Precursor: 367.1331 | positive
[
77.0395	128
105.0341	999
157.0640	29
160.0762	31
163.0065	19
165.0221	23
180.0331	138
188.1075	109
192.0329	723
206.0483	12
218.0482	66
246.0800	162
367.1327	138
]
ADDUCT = [M+H]+
FORMULA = C20H19ClN4O
SMILES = O=C(NC1CCN(c2ncnc3cc(Cl)ccc23)CC1)c1ccccc1
INSTRUMENT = Bruker timsTOF Pro 2
COLLISION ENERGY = 40 eV
CCS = 188.3
